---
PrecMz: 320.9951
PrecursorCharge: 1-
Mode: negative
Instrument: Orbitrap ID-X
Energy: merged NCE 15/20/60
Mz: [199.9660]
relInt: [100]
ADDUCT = [M-H]-
FORMULA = C13H8Cl2N4O2
SMILES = O=C1Cc2cc(Cl)c(Cl)cc2N1C(=O)Nc1cncnc1
